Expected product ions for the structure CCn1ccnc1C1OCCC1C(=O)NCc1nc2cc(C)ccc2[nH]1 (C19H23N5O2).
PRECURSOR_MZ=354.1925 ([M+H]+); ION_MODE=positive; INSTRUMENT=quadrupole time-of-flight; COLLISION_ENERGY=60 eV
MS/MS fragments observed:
#Mass,Height,ion
91.055,0.08,
97.029,0.11,C5H5O2+
97.040,0.08,C4H5N2O+
106.053,0.07,C6H6N2+
109.077,0.08,C6H9N2+
118.066,0.18,C8H8N+
119.062,0.19,C7H7N2+
121.077,0.43,C7H9N2+
123.056,0.09,C6H7N2O+
125.072,0.20,C6H9N2O+
133.077,0.06,C8H9N2+
134.085,0.07,C8H10N2+
135.093,0.13,C8H11N2+
136.100,0.11,C8H12N2+
137.108,0.18,C8H13N2+
145.077,1.00,C9H9N2+
147.093,0.11,C9H11N2+
149.108,0.14,C9H13N2+
167.119,0.11,C9H15N2O+
193.098,0.09,C10H13N2O2+
Collision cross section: 184.8
